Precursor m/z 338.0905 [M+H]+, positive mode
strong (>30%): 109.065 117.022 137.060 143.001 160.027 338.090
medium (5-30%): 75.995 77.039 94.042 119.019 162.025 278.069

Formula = C15H16ClN3O4
Fragments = 160.027 C5H7ClN3O+; 143.001 C5H4ClN2O+; 137.060 C8H9O2+; 117.022 C4H6ClN2+; 109.065 C7H9O+
Groups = carboxylic acid, amide, methoxy, benzene ring, pyrazole, aryl chloride
Smiles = c1ccc(OC)cc1C(CC(=O)O)NC(=O)c1c(Cl)cnn1C
Name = 3-[(4-chloro-1-methyl-1H-pyrazol-5-yl)formamido]-3-(3-methoxyphenyl)propanoic acid
Instrument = Bruker timsTOF Pro 2
Collision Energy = stepped 20/40/60 eV
Ccs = 181.2
